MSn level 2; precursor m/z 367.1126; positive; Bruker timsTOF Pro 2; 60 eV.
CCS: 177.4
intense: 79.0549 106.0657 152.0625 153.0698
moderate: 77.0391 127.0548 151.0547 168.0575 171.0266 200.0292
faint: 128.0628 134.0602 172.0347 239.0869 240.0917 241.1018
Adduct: [M+H]+
Formula: C20H18N2O3S
Precursor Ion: C20H19N2O3S+
Fragments: 153.0698 C12H9+, 152.0625 C12H8+, 106.0657 C7H8N+
Diagnostic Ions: 77.0391 = phenyl
Groups: amide; sulfonamide; benzene ring
Smiles: NC(=O)C(NS(=O)(=O)c1ccccc1-c1ccccc1)c1ccccc1
